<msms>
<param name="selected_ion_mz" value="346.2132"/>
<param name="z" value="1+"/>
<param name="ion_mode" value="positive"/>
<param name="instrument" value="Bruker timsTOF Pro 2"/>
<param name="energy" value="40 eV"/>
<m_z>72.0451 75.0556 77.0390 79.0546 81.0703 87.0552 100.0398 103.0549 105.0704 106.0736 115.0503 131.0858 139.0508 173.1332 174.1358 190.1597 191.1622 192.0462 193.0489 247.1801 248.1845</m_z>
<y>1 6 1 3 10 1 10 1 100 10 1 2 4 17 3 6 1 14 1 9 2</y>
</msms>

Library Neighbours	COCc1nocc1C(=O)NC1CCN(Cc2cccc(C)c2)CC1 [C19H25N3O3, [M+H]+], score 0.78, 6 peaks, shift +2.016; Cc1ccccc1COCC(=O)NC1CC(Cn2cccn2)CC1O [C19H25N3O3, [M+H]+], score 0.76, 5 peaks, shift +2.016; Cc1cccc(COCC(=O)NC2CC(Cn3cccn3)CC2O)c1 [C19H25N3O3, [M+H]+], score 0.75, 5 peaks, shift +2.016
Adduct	[M+H]+
Formula	C19H27N3O3
Smiles	C(=O)(CNC(=O)CNC(C)=O)NCC1(c2cccc(C)c2)CCCC1
